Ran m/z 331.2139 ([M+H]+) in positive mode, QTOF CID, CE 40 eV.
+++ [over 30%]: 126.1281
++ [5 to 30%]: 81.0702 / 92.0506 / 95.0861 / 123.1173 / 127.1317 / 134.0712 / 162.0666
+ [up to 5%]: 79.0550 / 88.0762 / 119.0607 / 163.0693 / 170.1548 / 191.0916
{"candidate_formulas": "C13H29F3N4S (+0.4 ppm), C18H26N4O2 (+3.2 ppm), C15H30N4O2S (-7.0 ppm), C13H26F4N4O (+7.1 ppm), C13H24F2N8 (-7.8 ppm); 19 CHNOPSFCl formulas within 10 ppm", "formula": "C18H26N4O2", "fragments": "170.1548 C10H20NO+, 162.0666 C8H8N3O+, 134.0712 C7H8N3+, 126.1281 C8H16N+, 123.1173 C9H15+, 95.0861 C7H11+, 92.0506 C6H6N+, 81.0702 C6H9+", "smiles": "Cc1ccnc(-c2noc(CNC(CCO)C3CCCCC3)n2)c1"}
